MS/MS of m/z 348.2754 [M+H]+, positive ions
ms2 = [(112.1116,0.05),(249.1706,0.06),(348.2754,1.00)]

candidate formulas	C19H41NS2 (+0.2 ppm), C19H33N5O (-1.1 ppm), C18H37NO5 (+2.7 ppm), C16H34FN5O2 (-4.4 ppm)
formula	C19H33N5O
fragments	249.1706 C13H21N4O+, 112.1116 C7H14N+
groups	amide, tertiary amine, piperidine, pyrazole
name	2-{3-[(azepan-1-yl)methyl]piperidin-1-yl}-N-(1,3-dimethyl-1H-pyrazol-5-yl)acetamide
smiles	Cc1cc(NC(=O)CN2CCCC(CN3CCCCCC3)C2)n(C)n1
instrument	Orbitrap ID-X
collision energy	20% (normalized)
